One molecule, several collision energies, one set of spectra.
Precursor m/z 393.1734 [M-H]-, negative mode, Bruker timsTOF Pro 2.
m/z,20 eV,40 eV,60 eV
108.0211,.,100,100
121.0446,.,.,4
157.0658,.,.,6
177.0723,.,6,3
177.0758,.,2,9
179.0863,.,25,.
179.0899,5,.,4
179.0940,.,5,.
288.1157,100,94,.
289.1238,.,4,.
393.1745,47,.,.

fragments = 288.1157 C15H15FN3O2-
formula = C22H23FN4O2
smiles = O=C(Nc1ccn(CCc2ccncc2)n1)C1(c2ccc(F)cc2)CCOCC1
